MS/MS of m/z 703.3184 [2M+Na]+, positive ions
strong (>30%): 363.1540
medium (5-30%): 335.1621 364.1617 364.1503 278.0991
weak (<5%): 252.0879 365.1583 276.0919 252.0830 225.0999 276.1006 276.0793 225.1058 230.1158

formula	C17H20N6O2
smiles	Cc1cc(C)nc(-n2nc(C)cc2NC(=O)c2cc(C(C)C)no2)n1
instrument	Bruker timsTOF Pro 2
collision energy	60 eV
ccs	287.4
